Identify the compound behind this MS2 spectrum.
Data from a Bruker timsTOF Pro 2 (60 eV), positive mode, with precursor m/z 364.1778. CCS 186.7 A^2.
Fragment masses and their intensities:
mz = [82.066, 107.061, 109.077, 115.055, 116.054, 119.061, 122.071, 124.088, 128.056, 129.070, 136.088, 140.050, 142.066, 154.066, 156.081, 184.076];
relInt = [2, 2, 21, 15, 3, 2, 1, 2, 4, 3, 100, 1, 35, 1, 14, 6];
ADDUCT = [M+H]+
FORMULA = C20H21N5O2
SMILES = Cn1ncc2c1CCN(C(=O)CCc1cncc3ccccc13)C2C(N)=O
